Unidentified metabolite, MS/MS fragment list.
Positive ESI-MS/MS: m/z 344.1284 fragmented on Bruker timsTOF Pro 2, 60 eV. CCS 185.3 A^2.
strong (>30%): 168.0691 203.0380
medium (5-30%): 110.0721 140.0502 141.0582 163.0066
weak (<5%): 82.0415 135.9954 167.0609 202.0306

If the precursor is [M+H]+, then M = 344.1284 - 1.0073 = 343.1211 Da.
Accurate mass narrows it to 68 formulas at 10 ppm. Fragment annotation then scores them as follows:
C13H19FN5O3P +0.5 ppm, 97%
C17H18ClN5O +3.3 ppm, 99%
C16H18N5O2P +3.8 ppm, 99%
C15H14FN7O2 +5.3 ppm, 99%
Coverage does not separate C17H18ClN5O from C16H18N5O2P; the formula is C17H18ClN5O (+3.3 ppm, RDBE 11).
The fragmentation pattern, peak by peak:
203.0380 C11H8ClN2+, loss of C6H11N3O
168.0691 C11H8N2+, loss of C6H11ClN3O
167.0609 C11H7N2+, loss of C6H12ClN3O
163.0066 C8H4ClN2+, loss of C9H15N3O
110.0721 C5H8N3+, loss of C12H11ClN2O
For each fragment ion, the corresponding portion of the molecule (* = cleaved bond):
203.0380 *C1CC(*)N(c2ccc(C#N)c(Cl)c2)C1
163.0066 *CN(*)c1ccc(C#N)c(Cl)c1
110.0721 *c1nnc2n1CCC2
Hence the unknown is COC1CC(c2nnc3n2CCC3)N(c2ccc(C#N)c(Cl)c2)C1, corresponding to C17H18ClN5O.
